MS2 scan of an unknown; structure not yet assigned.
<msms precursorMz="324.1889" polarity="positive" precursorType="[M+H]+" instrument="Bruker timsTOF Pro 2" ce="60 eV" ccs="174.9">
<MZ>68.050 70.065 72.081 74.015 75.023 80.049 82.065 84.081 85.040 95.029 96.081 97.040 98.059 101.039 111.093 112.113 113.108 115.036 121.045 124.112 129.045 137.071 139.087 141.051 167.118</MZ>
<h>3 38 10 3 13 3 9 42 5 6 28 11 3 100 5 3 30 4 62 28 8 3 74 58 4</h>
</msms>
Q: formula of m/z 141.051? C8H7F2+. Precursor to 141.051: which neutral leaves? C9H17N3O. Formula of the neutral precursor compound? C17H23F2N3O. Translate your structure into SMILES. Fc1ccc(C(C)NC(=O)N2CCC(N3CCCC3)C2)c(F)c1.
